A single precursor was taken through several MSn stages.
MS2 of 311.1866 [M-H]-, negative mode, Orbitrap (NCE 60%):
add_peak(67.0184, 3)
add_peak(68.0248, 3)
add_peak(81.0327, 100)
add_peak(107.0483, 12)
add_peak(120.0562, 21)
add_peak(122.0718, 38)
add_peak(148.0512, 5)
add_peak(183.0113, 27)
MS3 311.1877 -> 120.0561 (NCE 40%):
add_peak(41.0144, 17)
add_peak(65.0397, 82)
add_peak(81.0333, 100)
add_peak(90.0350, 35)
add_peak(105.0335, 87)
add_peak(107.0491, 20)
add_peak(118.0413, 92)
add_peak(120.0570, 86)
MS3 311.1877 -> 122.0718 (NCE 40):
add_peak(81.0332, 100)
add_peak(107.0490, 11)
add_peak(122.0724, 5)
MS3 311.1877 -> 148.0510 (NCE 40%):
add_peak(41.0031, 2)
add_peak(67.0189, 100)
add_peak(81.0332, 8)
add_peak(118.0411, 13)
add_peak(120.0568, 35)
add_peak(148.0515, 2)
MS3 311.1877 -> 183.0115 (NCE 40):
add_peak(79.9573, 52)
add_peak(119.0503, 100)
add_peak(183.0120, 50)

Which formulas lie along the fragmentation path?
C18H23N4O- -(C12H17NO)-> C6H6N3-
C18H23N4O- -(C12H15NO)-> C6H8N3-
C18H23N4O- -(C11H17N)-> C7H6N3O-
FORMULA	C18H24N4O
SMILES	CC(C)CC(NC(=O)C1CCn2ncnc2C1)c1ccccc1
